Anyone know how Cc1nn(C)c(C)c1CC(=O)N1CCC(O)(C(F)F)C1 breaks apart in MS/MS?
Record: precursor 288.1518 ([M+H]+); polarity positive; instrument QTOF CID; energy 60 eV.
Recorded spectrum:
≤ 5 %: 68.050 / 94.066 / 80.050 / 108.069 | 5–30 %: 82.066 / 109.076 | > 30 %: 123.092
